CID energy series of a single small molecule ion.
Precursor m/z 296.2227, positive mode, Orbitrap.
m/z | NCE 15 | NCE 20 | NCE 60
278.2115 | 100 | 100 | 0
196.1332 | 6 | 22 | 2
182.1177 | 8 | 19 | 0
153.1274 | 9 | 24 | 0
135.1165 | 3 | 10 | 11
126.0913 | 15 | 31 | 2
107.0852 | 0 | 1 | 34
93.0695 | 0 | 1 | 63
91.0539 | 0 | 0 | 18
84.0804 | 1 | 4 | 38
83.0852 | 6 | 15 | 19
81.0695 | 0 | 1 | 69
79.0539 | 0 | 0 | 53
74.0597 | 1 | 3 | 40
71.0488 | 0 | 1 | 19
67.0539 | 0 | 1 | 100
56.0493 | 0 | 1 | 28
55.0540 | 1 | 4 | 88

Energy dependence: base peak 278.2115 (C17H28NO2+) at low CE -> 67.0539 (C5H7+) at high CE.
Adduct	[M+H]+
Formula	C17H29NO3
Smiles	C1CCCCC12CC(NC(=O)CC(C)(O)C1CC1)CCO2
